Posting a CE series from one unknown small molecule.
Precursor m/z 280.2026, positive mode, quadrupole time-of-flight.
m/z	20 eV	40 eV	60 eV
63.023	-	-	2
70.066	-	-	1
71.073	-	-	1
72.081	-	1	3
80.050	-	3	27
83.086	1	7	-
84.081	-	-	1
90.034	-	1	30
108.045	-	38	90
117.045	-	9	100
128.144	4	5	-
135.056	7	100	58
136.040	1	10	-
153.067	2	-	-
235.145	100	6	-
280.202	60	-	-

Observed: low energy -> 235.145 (C13H19N2O2+) base peak; high energy -> 117.045 (C7H5N2+) base peak.
1. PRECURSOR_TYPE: [M+H]+
2. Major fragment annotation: 235.145 C13H19N2O2+; 135.056 C7H7N2O+; 117.045 C7H5N2+; 108.045 C6H6NO+; 90.034 C6H4N+; 80.050 C5H6N+
3. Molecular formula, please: C15H25N3O2
4. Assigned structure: Cc1cc(O)nc(C(=O)NC(CC(C)C)CN(C)C)c1
